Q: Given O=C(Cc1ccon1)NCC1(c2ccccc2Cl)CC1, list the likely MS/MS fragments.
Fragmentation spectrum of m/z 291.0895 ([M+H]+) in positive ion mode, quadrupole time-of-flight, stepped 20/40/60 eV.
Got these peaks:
|m/z|intensité (%)|attribution|
|:---|:---|:---|
|82.030|9|C4H4NO+|
|89.039|6|C7H5+|
|101.039|8|C8H5+|
|102.047|7|C8H6+|
|110.024|38|C5H4NO2+|
|115.055|36|C9H7+|
|125.016|64|C7H6Cl+|
|127.052|40||
|128.063|32|C10H8+|
|129.071|76|C10H9+|
|130.078|82|C10H10+|
|137.016|12|C8H6Cl+|
|140.027|4||
|165.048|100|C10H10Cl+|
|182.074|44|C10H13ClN+|
|291.090|7|C15H16ClN2O2+|
Collision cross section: 163.0
